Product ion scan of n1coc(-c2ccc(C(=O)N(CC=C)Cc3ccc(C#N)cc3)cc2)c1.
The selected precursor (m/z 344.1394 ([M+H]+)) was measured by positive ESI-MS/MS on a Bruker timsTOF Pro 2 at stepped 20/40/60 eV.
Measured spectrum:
<peaks>
  <pt productMz="89.039" rel_int="43" label="C7H5+"/>
  <pt productMz="91.054" rel_int="5" label="C7H7+"/>
  <pt productMz="116.050" rel_int="100" label="C8H6N+"/>
  <pt productMz="117.034" rel_int="3"/>
  <pt productMz="144.045" rel_int="9" label="C9H6NO+"/>
  <pt productMz="145.053" rel_int="6" label="C9H7NO+"/>
  <pt productMz="172.040" rel_int="63" label="C10H6NO2+"/>
  <pt productMz="344.140" rel_int="73" label="C21H18N3O2+"/>
</peaks>
CCS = 190.3
